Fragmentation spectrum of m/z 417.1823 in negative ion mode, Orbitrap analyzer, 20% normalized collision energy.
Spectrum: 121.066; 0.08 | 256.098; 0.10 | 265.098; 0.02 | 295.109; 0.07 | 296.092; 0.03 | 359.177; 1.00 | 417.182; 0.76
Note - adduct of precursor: [M-H]-
Mass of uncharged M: 418.1893
Formula, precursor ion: C25H25N2O4-
Major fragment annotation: 359.177 C23H23N2O2-, 295.109 C17H15N2O3-, 121.066 C8H9O-
The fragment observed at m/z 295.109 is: C17H15N2O3-
Name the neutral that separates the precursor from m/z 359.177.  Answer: C2H2O2
Q: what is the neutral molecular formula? C25H26N2O4
Double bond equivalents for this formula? 14
Annotated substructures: amide; benzene ring
Molecular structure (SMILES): c1ccc(C(=O)Nc2ccccc2OCC)cc1NC(=O)COc1c(C)cccc1C
Identified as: 3-{[(2,6-dimethylphenoxy)acetyl]amino}-N-(2-ethoxyphenyl)benzamide
